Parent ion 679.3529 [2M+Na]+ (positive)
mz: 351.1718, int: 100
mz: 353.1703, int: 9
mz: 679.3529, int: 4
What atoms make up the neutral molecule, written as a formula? C16H28N2O3S
Instrument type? Bruker timsTOF Pro 2
Which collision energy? 20/40/60 eV combined
CCS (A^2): 259.6
